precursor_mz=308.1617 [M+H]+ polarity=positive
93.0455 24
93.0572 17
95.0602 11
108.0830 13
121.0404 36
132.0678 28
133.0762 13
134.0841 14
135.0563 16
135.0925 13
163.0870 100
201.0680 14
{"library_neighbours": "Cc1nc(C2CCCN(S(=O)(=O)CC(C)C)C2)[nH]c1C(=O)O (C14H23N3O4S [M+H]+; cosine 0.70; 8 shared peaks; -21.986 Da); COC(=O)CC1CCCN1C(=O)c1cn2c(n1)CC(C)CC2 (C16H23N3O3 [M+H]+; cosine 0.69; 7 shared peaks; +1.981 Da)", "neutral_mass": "307.1532", "formula": "C15H21N3O4", "fragments": "163.0870 C9H11N2O+; 132.0678 C8H8N2+; 121.0404 C6H5N2O+; 93.0572 C6H7N+; 93.0455 C5H5N2+", "smiles": "Cc1nc(C2CCCN(C(=O)OCC3CC3)C2)[nH]c1C(=O)O", "instrument": "Bruker timsTOF Pro 2", "collision_energy": "60 eV", "ccs": "173.7"}
